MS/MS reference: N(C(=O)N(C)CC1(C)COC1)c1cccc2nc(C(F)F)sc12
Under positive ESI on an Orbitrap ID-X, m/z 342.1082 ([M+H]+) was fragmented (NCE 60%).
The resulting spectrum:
m/z (Th) | relative abundance | label
42.0337 | 0.08 | C2H4N+
43.0178 | 0.04 | C2H3O+
44.0494 | 1.00 | C2H6N+
55.0540 | 0.11 | C4H7+
56.0493 | 0.04 | C3H6N+
67.0542 | 0.02 | C5H7+
83.0726 | 0.03 | C5H9N+
85.0646 | 0.03 | C5H9O+
86.0959 | 0.03 | C5H12N+
88.0392 | 0.02 | 
98.0962 | 0.07 | C6H12N+
181.0228 | 0.08 | C8H6FN2S+
199.0136 | 0.03 | C8H5F2N2S+
207.0018 | 0.05 | C9H4FN2OS+
227.0087 | 0.04 | C9H5F2N2OS+
